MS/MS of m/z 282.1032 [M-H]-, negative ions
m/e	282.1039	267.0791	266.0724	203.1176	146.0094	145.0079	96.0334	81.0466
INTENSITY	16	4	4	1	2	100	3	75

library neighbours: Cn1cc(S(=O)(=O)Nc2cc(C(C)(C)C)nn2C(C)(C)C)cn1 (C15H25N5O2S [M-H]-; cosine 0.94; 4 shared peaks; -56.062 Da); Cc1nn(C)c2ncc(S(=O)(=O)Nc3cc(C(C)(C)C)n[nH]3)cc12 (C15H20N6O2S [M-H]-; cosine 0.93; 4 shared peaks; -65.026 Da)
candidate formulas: C11H23ClNO3P (+0.2 ppm), C12H23Cl2NO2 (-0.4 ppm), C11H17N5O2S (+0.6 ppm), C8H15F2N5O4 (+4.5 ppm), C8H16ClF2N7 (-6.7 ppm); 22 CHNOPSFCl formulas within 10 ppm
formula: C11H17N5O2S
fragments: 267.0791 C10H13N5O2S-, 266.0724 C10H12N5O2S-, 145.0079 C4H5N2O2S-, 81.0466 C4H5N2-
neutral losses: CH3 (a methyl radical) to 267.0791
groups: sulfonamide; imidazole; pyrazole
smiles: CC(C)c1nn(C)cc1NS(=O)(=O)c1cn(C)cn1
instrument: Bruker timsTOF Pro 2
collision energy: 40 eV
ccs: 164.9
